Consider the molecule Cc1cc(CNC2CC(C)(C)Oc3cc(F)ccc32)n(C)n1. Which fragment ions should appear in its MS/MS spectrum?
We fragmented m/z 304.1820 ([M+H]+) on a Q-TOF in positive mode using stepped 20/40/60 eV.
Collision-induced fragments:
abundant [30-100%]	304.1830	179.0874	97.0766
less abundant [5-30%]	109.0767	125.0406	109.0453	126.1033	151.0560
low abundance [0-5%]	137.0407	248.1204	123.0608	164.0642
